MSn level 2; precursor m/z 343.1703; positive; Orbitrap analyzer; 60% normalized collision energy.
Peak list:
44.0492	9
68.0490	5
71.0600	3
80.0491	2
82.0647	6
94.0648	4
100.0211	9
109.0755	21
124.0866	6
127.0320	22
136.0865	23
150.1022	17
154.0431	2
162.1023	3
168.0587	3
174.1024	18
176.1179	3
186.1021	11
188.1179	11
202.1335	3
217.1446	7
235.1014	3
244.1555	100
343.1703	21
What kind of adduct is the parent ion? [M+H]+
Neutral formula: C17H22N6S
Putative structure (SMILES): Cc1ncnc(N2CC3CN(c4nc(C5CC5)ns4)CC3C2)c1C
What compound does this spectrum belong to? 4-[5-(3-cyclopropyl-1,2,4-thiadiazol-5-yl)-octahydropyrrolo[3,4-c]pyrrol-2-yl]-5,6-dimethylpyrimidine
